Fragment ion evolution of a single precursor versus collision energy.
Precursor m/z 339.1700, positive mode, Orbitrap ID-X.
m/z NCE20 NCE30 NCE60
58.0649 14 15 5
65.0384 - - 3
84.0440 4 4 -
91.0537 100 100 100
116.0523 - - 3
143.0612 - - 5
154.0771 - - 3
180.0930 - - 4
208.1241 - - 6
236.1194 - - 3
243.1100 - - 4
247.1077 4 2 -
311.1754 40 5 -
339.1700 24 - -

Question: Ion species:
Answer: [M+H]+
Question: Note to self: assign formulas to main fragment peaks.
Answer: 311.1754 C19H23N2O2+, 91.0537 C7H7+, 58.0649 C3H8N+
Question: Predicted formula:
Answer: C20H22N2O3
Question: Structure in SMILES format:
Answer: CCOc1ccc(N2C(=O)CC(N(C)Cc3ccccc3)C2=O)cc1
